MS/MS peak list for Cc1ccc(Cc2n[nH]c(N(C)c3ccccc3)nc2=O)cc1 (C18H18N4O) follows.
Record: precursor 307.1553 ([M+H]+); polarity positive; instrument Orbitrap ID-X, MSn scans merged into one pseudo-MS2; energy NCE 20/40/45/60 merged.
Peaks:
95.0490 4
105.0695 25 C8H9+
106.0649 6 C7H8N+
118.0524 4
118.0648 4
132.0805 6
133.0757 21
159.0426 4
174.0660 22
187.0864 16
215.0926 7 C11H11N4O+
307.1554 100 C18H19N4O+
